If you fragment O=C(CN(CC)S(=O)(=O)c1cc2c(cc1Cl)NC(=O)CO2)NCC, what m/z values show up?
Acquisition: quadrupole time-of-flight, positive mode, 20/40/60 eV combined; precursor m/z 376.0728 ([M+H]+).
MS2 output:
165.0700[26]
170.0008[19] "C7H5ClNO2+"
182.0011[100] "C8H5ClNO2+"
193.0650[31]
197.9959[27]
245.9628[27] "C8H5ClNO4S+"
303.0203[46] "C11H12ClN2O4S+"
Collision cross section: 182.0
